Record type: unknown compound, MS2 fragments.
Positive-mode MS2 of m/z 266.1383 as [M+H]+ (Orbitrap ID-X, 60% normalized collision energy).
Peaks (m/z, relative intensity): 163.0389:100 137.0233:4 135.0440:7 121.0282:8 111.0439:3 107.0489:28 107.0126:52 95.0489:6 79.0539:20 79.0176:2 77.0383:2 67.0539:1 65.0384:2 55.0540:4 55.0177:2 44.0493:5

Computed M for [M+H]+: 266.1383 - 1.0073 = 265.1310
Mass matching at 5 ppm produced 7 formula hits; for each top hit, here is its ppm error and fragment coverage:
C12H21F2NOS -0.6 ppm, 59%
C14H19NO4 -1.5 ppm, 100%
C8H20N5O3P +2.4 ppm, 58%
C7H19N7O2S -4.0 ppm, 58%
C7H16FN7O3 +4.4 ppm, 61%
Selected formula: C14H19NO4 (error -1.5 ppm, RDBE 6).
The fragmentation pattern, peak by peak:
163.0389 C9H7O3+, loss of C5H13NO
121.0282 C7H5O2+, loss of C7H15NO2
107.0489 C7H7O+, loss of C7H13NO3
107.0126 C6H3O2+, loss of C8H17NO2
79.0539 C6H7+, loss of C8H13NO4
Possible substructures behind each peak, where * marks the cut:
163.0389 *C(=O)c1cccc2c1OCCO2
The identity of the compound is CC(O)CCN(C)C(=O)c1cccc2c1OCCO2, formula C14H19NO4.
